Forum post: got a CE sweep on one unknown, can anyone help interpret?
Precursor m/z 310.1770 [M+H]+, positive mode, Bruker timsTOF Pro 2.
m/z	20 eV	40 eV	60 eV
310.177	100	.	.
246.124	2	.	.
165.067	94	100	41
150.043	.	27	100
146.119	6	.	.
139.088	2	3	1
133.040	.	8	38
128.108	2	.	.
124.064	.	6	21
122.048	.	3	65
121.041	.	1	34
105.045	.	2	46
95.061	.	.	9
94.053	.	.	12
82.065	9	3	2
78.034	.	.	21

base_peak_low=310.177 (C15H24N3O4+); base_peak_high=150.043 (C7H6N2O2+)
formula: C15H23N3O4
smiles: CCOC1CC(O)(CNC(=O)Nc2ccc(OC)nc2C)C1
